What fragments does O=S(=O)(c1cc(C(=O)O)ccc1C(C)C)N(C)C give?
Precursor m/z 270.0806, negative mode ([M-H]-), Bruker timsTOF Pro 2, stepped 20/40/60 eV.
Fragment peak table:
63.963	198
64.971	134
108.013	999
182.040	20
226.091	200
270.081	297
CCS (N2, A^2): 164.9
